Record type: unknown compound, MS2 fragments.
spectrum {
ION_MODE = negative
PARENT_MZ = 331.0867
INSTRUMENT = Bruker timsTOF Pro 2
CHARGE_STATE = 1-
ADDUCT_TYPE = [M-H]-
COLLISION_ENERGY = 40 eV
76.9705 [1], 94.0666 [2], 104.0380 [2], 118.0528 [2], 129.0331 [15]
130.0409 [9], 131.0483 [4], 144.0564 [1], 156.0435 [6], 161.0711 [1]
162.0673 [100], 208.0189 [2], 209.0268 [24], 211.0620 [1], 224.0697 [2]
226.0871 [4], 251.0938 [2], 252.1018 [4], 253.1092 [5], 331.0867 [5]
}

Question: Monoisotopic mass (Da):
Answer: 332.0943
Question: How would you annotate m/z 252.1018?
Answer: C14H12N4O-
Question: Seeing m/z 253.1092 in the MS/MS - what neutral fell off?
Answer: CH2O2S
Question: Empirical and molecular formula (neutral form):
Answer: C15H16N4O3S
Question: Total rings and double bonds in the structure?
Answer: 10
Question: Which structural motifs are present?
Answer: aniline nitrogen; nitrile; sulfonamide; benzene ring
Question: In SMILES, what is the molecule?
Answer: CS(=O)(=O)Nc1cccc(-c2noc(C3(C#N)CCCC3)n2)c1
Question: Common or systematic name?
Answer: N-{3-[5-(1-cyanocyclopentyl)-1,2,4-oxadiazol-3-yl]phenyl}methanesulfonamide
